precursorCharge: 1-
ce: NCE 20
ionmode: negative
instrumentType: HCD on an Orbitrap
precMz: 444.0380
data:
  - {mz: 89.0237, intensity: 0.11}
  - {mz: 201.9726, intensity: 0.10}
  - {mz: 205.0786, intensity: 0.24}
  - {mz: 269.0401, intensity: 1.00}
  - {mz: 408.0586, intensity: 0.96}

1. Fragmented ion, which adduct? [M+Cl]-
2. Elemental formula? C18H20ClN3O2S2
3. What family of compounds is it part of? Benzenoids > Benzene and substituted derivatives > Halobenzenes
4. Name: N-[(4-CHLOROPHENYL)METHYL]-4-(3,4-DIMETHYL-1H-PYRAZOL-5-YL)-2,5-DIMETHYLTHIOPHENE-3-SULFONAMIDE
5. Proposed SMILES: Cc1[nH]nc(-c2c(C)sc(C)c2S(=O)(=O)NCc2ccc(Cl)cc2)c1C
